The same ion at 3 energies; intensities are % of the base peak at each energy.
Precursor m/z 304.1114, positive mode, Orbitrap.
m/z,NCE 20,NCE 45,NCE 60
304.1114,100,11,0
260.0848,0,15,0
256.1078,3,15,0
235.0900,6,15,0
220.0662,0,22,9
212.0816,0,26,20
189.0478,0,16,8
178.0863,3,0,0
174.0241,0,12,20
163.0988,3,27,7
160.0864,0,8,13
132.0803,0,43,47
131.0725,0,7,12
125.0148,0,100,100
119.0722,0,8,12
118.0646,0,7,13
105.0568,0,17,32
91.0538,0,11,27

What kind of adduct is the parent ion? [M+H]+
Which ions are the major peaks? 260.0848 C13H14N3OS+, 256.1078 C14H14N3O2+, 212.0816 C12H10N3O+, 189.0478 C10H9N2S+, 174.0241 C9H6N2S+, 163.0988 C10H13NO+, 132.0803 C9H10N+, 131.0725 C9H9N+
Which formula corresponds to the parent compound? C15H17N3O2S
Best-matching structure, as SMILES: CSc1nccc(Oc2ccc(N3CCOCC3)cc2)n1
